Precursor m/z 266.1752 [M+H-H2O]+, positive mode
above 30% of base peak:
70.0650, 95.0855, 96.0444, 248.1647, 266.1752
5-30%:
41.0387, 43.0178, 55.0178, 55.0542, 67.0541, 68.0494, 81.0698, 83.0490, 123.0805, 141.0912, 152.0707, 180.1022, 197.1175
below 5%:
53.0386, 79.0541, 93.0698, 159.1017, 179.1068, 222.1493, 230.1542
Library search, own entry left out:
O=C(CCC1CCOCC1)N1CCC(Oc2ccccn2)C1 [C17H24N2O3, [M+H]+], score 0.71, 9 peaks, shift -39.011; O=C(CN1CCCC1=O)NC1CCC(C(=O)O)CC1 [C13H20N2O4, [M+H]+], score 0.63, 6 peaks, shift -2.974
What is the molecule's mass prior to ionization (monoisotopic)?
283.1784
Molecular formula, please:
C15H25NO4
Inferred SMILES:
OC(C)C(O)CCCCC(=O)C(C)C(=O)N1C=CCC1
Which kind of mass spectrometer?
Orbitrap ID-X, MSn scans merged into one pseudo-MS2
Energy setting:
NCE 20/30/40/60 merged
